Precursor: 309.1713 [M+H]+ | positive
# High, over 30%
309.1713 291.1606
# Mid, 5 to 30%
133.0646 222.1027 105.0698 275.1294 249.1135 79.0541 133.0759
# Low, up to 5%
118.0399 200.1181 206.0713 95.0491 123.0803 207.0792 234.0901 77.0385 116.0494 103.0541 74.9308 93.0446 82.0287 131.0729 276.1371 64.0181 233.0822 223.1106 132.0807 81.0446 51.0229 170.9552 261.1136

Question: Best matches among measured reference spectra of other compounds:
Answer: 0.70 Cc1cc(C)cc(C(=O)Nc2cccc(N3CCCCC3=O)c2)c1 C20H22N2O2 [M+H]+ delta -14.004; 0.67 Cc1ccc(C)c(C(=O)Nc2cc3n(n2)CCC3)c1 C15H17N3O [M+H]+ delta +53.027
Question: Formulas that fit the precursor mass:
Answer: C10H22ClFN8 (+0.1 ppm), C18H20N4O (+1.0 ppm), C10H21F5N4O (+1.5 ppm), C14H25FO6 (+1.6 ppm), C15H21FN4O2 (-2.7 ppm); 12 CHNOPSFCl formulas within 5 ppm
Question: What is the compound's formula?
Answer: C18H20N4O
Question: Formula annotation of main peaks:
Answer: 291.1606 C18H19N4+; 275.1294 C17H15N4+; 249.1135 C15H13N4+; 133.0646 C9H9O+; 118.0399 C6H4N3+; 116.0494 C8H6N+; 105.0698 C8H9+; 77.0385 C6H5+
Question: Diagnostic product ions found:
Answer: 77.0385 = phenyl
Question: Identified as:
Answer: 3,4-DIMETHYL-N-[2-(PROPAN-2-YL)-[1,2,4]TRIAZOLO[1,5-A]PYRIDIN-8-YL]BENZAMIDE
Question: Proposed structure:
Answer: Cc1ccc(C(=O)Nc2cccn3nc(C(C)C)nc23)cc1C
Question: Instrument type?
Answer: Orbitrap ID-X, MSn scans merged into one pseudo-MS2
Question: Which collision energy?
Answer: merged NCE 15/20/30/40/60
